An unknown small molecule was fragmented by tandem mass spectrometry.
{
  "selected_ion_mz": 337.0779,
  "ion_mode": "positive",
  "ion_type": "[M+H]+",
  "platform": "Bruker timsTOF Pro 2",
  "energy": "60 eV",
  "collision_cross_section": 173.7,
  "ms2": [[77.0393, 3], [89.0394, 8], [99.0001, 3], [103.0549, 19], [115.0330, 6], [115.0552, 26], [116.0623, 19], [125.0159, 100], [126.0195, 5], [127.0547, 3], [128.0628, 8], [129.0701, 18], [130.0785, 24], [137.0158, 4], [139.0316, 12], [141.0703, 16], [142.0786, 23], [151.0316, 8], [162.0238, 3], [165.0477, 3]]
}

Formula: C16H17ClN2O2S
Groups: amide; benzene ring; thiazole; aryl chloride
Smiles: Cc1cnc(NC(=O)C2(c3ccccc3Cl)CCOCC2)s1
Name: 4-(2-chlorophenyl)-N-(5-methyl-1,3-thiazol-2-yl)oxane-4-carboxamide
